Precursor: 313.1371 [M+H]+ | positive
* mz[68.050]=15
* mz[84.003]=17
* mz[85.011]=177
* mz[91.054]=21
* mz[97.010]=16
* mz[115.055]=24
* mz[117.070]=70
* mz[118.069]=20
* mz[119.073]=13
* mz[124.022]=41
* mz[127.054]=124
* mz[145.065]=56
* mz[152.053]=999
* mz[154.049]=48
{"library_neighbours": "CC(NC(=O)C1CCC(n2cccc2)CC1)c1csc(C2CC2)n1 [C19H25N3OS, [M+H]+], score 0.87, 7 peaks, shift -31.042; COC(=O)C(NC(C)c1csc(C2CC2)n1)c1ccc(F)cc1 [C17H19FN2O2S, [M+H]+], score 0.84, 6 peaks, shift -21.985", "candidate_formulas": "C18H20N2OS (+0.6 ppm), C20H21ClO (+5.5 ppm), C12H22F2N2O3S (-6.7 ppm), C9H19F2N6O2P (+7.4 ppm); 42 CHNOPSFCl formulas within 10 ppm", "formula": "C18H20N2OS", "precursor_ion": "C18H21N2OS+", "fragments": "152.053 C8H10NS+, 127.054 C10H7+, 117.070 C9H9+", "diagnostic_ions": "91.054 = benzyl/tropylium", "smiles": "CC(NC(=O)C1CC1c1ccccc1)c1csc(C2CC2)n1", "instrument": "Bruker timsTOF Pro 2", "collision_energy": "40 eV", "ccs": "180.1"}
